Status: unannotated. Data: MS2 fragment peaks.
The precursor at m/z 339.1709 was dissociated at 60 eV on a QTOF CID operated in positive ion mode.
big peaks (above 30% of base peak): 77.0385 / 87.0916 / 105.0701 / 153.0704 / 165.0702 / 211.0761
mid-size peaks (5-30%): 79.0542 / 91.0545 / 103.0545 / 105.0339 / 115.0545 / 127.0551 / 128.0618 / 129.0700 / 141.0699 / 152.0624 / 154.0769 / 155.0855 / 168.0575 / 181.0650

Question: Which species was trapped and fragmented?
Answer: [M+H]+
Question: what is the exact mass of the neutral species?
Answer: 338.1630
Question: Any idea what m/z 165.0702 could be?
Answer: C13H9+
Question: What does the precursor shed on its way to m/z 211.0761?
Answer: C6H12N2O
Question: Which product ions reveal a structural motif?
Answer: 105.0339 = benzoyl; 91.0545 = benzyl/tropylium; 77.0385 = phenyl
Question: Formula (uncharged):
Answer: C20H22N2O3
Question: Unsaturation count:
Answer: 11
Question: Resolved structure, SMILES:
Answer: O=C(c1cc(Cc2ccccc2)ccc1O)N1CCN(C(C)=O)CC1
